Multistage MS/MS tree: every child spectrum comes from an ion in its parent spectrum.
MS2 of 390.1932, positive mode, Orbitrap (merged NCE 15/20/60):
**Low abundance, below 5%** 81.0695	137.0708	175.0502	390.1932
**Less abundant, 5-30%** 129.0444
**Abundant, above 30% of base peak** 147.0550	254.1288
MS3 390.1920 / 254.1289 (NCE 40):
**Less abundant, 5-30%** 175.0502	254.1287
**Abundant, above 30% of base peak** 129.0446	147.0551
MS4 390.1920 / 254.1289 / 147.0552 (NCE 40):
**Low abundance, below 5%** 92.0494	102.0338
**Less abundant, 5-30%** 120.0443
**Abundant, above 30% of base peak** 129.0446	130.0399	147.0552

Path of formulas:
C22H24N5O2+, minus C7H8N2O gives C15H16N3O+, minus C7H9N gives C8H7N2O+
How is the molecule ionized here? [M+H]+
State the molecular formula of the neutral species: C22H23N5O2
Structure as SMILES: O=C(c1cnc2ccccc2n1)N1CCC(COc2ccc(C3CC3)nn2)CC1
